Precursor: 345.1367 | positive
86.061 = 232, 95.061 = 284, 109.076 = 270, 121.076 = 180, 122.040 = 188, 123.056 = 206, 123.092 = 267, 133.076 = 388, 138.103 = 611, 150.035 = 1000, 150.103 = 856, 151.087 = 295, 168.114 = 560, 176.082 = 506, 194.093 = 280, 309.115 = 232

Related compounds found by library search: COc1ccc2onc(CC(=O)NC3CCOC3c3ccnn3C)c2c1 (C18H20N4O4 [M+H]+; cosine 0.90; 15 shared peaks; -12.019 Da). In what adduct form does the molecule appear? [M+H]+. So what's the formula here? C17H17FN4O3. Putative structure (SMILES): Cn1nccc1C1OCCC1NC(=O)Cc1noc2ccc(F)cc12. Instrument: Bruker timsTOF Pro 2. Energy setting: 40 eV. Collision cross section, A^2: 181.3.
